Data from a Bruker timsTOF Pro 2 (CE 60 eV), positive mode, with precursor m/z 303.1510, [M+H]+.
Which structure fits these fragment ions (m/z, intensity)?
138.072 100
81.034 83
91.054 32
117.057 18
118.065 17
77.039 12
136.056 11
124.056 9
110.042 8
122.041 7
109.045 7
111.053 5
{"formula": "C17H19FN2O2", "name": "1-[4-(2-fluorophenyl)piperazin-1-yl]-3-(furan-2-yl)propan-1-one", "smiles": "O=C(CCc1ccco1)N1CCN(c2ccccc2F)CC1"}
